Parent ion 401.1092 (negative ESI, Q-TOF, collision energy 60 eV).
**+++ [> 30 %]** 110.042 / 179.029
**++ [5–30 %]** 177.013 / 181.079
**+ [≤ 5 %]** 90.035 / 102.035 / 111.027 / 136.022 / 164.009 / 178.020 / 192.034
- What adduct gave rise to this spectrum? [M-H]-
- Mass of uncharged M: 402.1162
- Determine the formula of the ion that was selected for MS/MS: C19H18FN4O3S-
- What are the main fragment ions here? 181.079 C9H10FN2O-, 179.029 C8H7N2OS-, 178.020 C8H6N2OS-, 177.013 C8H5N2OS-, 110.042 C6H5FN-
- Which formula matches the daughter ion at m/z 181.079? C9H10FN2O-
- Which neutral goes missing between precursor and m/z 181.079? C10H8N2O2S
- Provide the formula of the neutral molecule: C19H19FN4O3S
- IHD? 12
- What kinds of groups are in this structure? amide, benzene ring, thiophene, pyrimidine, aryl fluoride
- Translate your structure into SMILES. n1(CC(=O)N(C)CC(=O)Nc2ccc(F)cc2)cnc2sc(C)c(C)c2c1=O
